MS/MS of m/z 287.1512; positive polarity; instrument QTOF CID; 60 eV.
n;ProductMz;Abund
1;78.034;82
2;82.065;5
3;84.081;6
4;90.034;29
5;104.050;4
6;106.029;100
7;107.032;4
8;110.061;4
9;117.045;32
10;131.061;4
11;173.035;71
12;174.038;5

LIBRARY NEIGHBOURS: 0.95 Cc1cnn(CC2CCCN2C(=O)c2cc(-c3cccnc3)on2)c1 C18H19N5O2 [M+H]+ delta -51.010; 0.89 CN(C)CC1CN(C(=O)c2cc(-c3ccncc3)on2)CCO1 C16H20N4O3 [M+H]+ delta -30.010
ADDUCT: [M+H]+
FORMULA: C15H18N4O2
FRAGMENTS: 173.035 C9H5N2O2+; 117.045 C7H5N2+; 106.029 C6H4NO+; 90.034 C6H4N+; 78.034 C5H4N+
GROUPS: amide, secondary amine, pyridine, pyrrolidine
SMILES: c1(-c2ccncc2)cc(C(=O)N2CCCC2CNC)no1
